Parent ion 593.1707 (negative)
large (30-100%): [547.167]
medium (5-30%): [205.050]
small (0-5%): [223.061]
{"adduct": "[M+HCOO]-", "neutral_mass": "548.1741", "formula": "C23H32O15", "groups": "ester, phenol, alcohol, methoxy, glycoside, benzene ring", "smiles": "COc1cc(C=CC(=O)OC2C(O)C(CO)OC2(CO)OC2OC(CO)C(O)C(O)C2O)cc(OC)c1O", "name": "Sibiricose A6", "reported_from": "Polygala tenuifolia, Polygala sibirica and others", "instrument": "Orbitrap ID-X", "collision_energy": "NCE 15%"}
